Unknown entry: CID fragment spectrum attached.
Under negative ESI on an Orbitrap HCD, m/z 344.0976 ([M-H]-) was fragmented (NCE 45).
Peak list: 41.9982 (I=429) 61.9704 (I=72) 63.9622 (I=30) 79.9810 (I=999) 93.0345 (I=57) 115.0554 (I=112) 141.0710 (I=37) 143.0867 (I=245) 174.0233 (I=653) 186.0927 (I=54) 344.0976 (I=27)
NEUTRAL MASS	345.1035
FRAGMENTS	174.0233 C6H8NO3S-, 143.0867 C11H11-, 115.0554 C9H7-, 79.9810 H2NO2S-, 41.9982 CNO-
FORMULA	C18H19NO4S
RDBE	10
GROUPS	amide; sulfonamide; benzene ring; furan
SMILES	Cc1cc(S(=O)(=O)NC(=O)C2CC23CCc2ccccc23)c(C)o1
